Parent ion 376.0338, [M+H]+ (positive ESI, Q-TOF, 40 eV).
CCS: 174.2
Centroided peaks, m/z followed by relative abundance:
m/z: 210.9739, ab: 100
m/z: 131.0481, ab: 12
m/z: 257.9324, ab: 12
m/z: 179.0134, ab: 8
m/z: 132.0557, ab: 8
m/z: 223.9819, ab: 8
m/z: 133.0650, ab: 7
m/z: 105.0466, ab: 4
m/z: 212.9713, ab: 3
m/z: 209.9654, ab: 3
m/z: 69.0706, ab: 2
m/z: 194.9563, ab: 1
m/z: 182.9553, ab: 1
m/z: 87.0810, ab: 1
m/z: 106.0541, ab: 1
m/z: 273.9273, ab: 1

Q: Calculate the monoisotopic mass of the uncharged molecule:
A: 375.0252
Q: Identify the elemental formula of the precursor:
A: C13H19BrN3O3S+
Q: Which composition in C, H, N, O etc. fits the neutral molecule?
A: C13H18BrN3O3S
Q: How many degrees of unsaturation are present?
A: 6
Q: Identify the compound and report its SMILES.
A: COC(CS(=O)(=O)Nc1ncc2[nH]ccc2c1Br)C(C)C
